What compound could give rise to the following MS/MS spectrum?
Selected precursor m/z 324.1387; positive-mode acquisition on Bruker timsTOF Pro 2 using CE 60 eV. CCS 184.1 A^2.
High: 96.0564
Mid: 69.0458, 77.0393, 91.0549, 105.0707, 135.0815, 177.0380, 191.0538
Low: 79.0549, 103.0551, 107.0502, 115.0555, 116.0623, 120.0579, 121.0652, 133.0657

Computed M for [M+H]+: 324.1387 - 1.0073 = 323.1314
Taking C15H21N3O3S from the 41 candidates at 10 ppm (+3.3 ppm error, RDBE 7).
Here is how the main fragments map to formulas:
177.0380 C10H9OS+, loss of C5H13N3O2
105.0707 C8H9+, loss of C7H13N3O3S
103.0551 C8H7+, loss of C7H15N3O3S
96.0564 C4H6N3+, loss of C11H16O3S
91.0549 C7H7+, loss of C8H15N3O3S; benzyl/tropylium
77.0393 C6H5+, loss of C9H17N3O3S; phenyl
69.0458 C3H5N2+, loss of C12H17NO3S
Annotated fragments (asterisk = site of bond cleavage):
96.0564 *Nc1cnn(C)c1
69.0458 *c1cnn(*)c1
Our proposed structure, COc1cc(C(C)C)c(S(=O)(=O)Nc2cnn(C)c2)cc1C, matches the formula C15H21N3O3S.
